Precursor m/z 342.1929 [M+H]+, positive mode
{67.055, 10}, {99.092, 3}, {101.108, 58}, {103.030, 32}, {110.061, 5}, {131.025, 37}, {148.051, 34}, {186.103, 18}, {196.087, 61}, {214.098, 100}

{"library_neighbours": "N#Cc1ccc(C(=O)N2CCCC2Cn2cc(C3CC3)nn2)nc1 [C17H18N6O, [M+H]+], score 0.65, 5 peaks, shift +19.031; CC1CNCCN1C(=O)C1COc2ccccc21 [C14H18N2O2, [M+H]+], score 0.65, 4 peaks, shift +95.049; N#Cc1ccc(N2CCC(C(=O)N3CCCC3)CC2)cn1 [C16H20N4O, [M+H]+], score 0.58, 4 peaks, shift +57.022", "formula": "C18H23N5O2", "fragments": "214.098 C12H12N3O+, 196.087 C12H10N3+, 148.051 C7H6N3O+, 131.025 C7H3N2O+, 101.108 C5H13N2+", "rdbe": "10", "name": "5-cyano-N-[1-(4-methylpiperazine-1-carbonyl)cyclopentyl]pyridine-2-carboxamide", "smiles": "CN1CCN(C(=O)C2(NC(=O)c3ccc(C#N)cn3)CCCC2)CC1", "instrument": "Bruker timsTOF Pro 2", "collision_energy": "40 eV", "ccs": "184.7"}
